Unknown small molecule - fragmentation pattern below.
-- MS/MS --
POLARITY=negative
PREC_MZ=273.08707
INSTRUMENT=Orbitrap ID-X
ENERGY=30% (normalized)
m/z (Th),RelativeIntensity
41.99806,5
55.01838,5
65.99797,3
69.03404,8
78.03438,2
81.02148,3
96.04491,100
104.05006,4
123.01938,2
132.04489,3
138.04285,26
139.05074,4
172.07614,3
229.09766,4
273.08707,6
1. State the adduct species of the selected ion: [M-H]-
2. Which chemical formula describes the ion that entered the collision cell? C14H13N2O4-
3. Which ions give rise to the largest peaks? 229.09766 C13H13N2O2-; 138.04285 C6H6N2O2-; 104.05006 C7H6N-; 96.04491 C5H6NO-; 41.99806 CNO-
4. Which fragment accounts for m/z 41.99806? CNO-
5. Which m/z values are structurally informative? 41.99806 = cyanate
6. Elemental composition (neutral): C14H14N2O4
7. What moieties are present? carboxylic acid, amide, benzene ring
8. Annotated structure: Cc1noc(C)c1C(=O)NCc1cccc(C(=O)O)c1
